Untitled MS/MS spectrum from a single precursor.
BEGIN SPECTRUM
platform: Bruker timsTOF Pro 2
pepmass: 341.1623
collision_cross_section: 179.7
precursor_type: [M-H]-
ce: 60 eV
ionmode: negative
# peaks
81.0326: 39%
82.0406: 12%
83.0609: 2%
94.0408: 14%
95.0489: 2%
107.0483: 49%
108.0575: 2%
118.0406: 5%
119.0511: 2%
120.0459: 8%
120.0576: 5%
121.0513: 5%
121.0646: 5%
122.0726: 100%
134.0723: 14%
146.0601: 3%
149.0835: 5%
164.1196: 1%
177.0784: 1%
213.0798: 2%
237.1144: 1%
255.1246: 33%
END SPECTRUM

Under [M-H]-, neutral M equals 341.1623 + 1.0073 = 342.1696 Da.
Formula: C18H22N4O3, +1.1 ppm, RDBE 10 (one of 49 candidates at 10 ppm).
Consistent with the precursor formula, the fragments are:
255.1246 C14H15N4O-, loss of C4H6O2
134.0723 C7H8N3-, loss of C11H13NO3
122.0726 C6H8N3-, loss of C12H13NO3
107.0483 C7H7O-, loss of C11H14N4O2
94.0408 C4H4N3-, loss of C14H17NO3
Each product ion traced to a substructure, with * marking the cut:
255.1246 *c1cccc(C(=O)N2CCCC(c3nncn3*)C2)c1
122.0726 *C(*)c1nncn1C(C)C
We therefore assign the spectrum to n1(C(C)C)cnnc1C1CCCN(C(=O)c2cccc(C(=O)O)c2)C1, a compound of formula C18H22N4O3.
